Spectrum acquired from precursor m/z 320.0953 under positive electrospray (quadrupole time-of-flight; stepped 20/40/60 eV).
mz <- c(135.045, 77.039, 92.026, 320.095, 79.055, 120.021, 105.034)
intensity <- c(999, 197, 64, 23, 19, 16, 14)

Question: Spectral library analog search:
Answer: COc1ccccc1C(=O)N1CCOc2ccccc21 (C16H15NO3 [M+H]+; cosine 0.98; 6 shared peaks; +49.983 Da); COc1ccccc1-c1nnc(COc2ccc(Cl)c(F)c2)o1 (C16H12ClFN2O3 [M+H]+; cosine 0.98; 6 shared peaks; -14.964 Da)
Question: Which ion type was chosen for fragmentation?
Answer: [M+H]+
Question: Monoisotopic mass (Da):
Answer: 319.0878
Question: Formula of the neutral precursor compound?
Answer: C16H17NO4S
Question: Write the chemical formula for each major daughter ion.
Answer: 135.045 C8H7O2+, 92.026 C6H4O+, 77.039 C6H5+
Question: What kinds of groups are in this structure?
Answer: amide, sulfone, methoxy, benzene ring
Question: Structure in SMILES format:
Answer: c1cccc(S(=O)(=O)CCNC(=O)c2ccccc2OC)c1
Question: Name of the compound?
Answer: N-[2-(benzenesulfonyl)ethyl]-2-methoxybenzamide
